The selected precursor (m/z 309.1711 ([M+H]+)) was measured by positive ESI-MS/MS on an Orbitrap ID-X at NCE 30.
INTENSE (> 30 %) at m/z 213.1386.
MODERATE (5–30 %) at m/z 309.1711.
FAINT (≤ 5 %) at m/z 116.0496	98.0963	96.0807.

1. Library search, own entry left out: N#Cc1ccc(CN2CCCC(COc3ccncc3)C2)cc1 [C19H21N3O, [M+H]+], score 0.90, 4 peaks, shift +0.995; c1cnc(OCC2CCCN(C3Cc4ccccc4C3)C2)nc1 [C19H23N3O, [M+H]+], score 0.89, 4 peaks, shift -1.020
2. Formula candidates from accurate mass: C18H20N4O (+0.4 ppm), C10H21F5N4O (+0.9 ppm), C10H24N6O3S (+2.5 ppm), C15H21FN4O2 (-3.3 ppm); 11 CHNOPSFCl formulas within 5 ppm
3. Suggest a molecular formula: C18H20N4O
4. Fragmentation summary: 213.1386 C14H17N2+; 116.0496 C8H6N+
5. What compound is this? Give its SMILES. C(Oc1ncccn1)C1CCN(Cc2cccc(C#N)c2)CC1
